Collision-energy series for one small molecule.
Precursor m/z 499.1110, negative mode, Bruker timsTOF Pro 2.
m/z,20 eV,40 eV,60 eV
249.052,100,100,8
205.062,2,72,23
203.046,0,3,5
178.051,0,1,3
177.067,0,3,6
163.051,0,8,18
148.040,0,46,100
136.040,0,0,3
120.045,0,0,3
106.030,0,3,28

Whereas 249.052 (C11H9N2O5-) is the most intense fragment under gentle conditions, 148.040 (C8H6NO2-) prevails under harsh ones.
{"adduct": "[2M-H]-", "formula": "C11H10N2O5", "smiles": "O=C(O)CNC(=O)c1ccc2c(c1)NC(=O)CO2"}
